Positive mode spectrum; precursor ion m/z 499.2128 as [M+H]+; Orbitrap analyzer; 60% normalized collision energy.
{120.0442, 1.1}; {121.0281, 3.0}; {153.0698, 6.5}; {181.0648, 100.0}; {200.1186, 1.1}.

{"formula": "C32H26N4O2", "fragments": "181.0648 C13H9O+, 153.0698 C12H9+", "class": "Benzene and substituted derivatives / Anilides", "smiles": "Cc1nc2c([nH]1)CCN(C(=O)c1ccc(NC(=O)c3ccccc3-c3ccccc3)cc1)c1ccccc1-2", "name": "Conivaptan"}
